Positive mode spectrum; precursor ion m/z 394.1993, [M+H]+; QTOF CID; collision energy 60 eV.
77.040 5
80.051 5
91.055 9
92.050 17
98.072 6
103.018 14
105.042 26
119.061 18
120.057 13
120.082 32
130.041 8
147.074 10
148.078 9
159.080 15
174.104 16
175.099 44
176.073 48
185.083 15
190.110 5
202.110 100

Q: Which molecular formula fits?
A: C20H23N7O2
Q: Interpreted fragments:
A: 202.110 C10H12N5+, 185.083 C10H9N4+, 176.073 C10H10NO2+, 175.099 C9H11N4+, 120.082 C8H10N+, 120.057 C6H6N3+, 103.018 C7H3O+, 92.050 C6H6N+
Q: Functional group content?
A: amide; benzene ring; pyrazole
Q: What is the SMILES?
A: CCc1nnc(C2CN(C(=O)c3ccc(C(=O)N(C)C)cc3)Cc3c[nH]nc32)[nH]1
